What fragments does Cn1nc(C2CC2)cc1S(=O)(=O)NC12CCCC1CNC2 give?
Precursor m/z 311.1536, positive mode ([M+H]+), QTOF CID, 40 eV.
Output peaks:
> 30 % | 81.0703 [C6H9+] / 110.0970 [C7H12N+]
5–30 % | 77.0391 [C6H5+] / 79.0549 [C6H7+] / 91.0549 [C7H7+] / 93.0705 [C7H9+] / 123.0925 [C7H11N2+] / 202.0654 [C7H12N3O2S+]
CCS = 176.4
